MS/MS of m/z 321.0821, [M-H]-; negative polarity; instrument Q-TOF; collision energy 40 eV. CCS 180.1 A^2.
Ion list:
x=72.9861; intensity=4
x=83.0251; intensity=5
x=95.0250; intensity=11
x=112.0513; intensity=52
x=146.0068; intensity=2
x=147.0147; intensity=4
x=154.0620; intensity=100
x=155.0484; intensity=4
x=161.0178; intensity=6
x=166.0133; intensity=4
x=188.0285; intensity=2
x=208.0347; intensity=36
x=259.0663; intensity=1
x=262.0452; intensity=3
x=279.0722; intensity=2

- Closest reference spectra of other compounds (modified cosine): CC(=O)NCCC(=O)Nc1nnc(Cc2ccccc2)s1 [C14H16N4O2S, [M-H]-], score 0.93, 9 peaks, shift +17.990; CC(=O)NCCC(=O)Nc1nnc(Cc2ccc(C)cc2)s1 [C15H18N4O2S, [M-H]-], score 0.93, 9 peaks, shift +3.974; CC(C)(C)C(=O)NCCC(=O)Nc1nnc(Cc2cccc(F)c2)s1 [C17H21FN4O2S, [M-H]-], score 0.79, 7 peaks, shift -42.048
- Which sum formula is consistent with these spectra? C14H15FN4O2S
- Groups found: amide, benzene ring, aryl fluoride
- 2D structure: CC(=O)NCCC(=O)Nc1nnc(Cc2ccccc2F)s1
